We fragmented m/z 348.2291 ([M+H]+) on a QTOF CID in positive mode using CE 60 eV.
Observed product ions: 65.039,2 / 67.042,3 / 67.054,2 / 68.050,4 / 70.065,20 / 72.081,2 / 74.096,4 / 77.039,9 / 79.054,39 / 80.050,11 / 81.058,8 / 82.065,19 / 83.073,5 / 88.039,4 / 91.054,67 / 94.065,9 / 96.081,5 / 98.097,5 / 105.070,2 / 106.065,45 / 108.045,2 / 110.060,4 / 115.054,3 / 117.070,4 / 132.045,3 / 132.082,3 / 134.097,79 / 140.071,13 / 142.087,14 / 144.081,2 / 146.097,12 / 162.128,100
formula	C19H29N3O3
smiles	CCN(CC)C(C(=O)NC1CCN(C(=O)OC)CC1)c1ccccc1
